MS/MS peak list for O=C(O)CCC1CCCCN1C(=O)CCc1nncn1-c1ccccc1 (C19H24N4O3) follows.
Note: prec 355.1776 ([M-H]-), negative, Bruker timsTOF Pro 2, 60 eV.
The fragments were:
81.032 (21), 110.097 (23, C7H12N-), 117.034 (50), 117.045 (100), 138.092 (18, C8H12NO-), 156.103 (98, C8H14NO2-), 170.072 (16, C10H8N3-)
